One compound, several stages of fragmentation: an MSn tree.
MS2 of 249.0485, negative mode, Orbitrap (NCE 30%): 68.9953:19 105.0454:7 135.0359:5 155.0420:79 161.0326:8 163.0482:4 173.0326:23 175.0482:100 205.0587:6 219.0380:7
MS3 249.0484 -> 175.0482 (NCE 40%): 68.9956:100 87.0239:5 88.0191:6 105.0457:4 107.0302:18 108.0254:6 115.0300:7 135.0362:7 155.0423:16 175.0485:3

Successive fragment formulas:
C9H8F3N2O3- -(C2H2O3)-> C7H6F3N2-
1. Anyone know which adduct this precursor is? [M-H]-
2. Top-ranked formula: C9H9F3N2O3
3. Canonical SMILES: O=C(O)Cn1nc(C(F)(F)F)c2c1CCOC2
